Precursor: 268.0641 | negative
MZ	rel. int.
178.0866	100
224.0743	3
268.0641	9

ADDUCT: [M-H]-
FORMULA: C12H15NO4S
FRAGMENTS: 224.0743 C11H14NO2S-, 178.0866 C10H12NO2-
SMILES: Cc1cc(C(=O)NC2(C(=O)O)CCSC2)c(C)o1
INSTRUMENT: Orbitrap ID-X
COLLISION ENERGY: 20% (normalized)
